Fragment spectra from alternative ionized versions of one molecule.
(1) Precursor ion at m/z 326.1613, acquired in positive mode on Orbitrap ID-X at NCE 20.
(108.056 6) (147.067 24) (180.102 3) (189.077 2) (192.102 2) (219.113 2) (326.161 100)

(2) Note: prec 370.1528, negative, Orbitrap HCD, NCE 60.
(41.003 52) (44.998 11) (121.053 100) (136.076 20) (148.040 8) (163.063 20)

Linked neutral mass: 325.1540 from 326.1613 as [M+H]+; 325.1546 from 370.1528 as [M+HCOO]-
{"formula": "C17H19N5O2", "fragments": "from the [M+H]+ precursor, 180.102 C10H14NO2+; 147.067 C7H7N4+", "smiles": "COc1ccc(NC(=O)CCNc2cnc3cnccn23)c(C)c1", "name": "3-({IMIDAZO[1,2-A]PYRAZIN-3-YL}AMINO)-N-(4-METHOXY-2-METHYLPHENYL)PROPANAMIDE"}
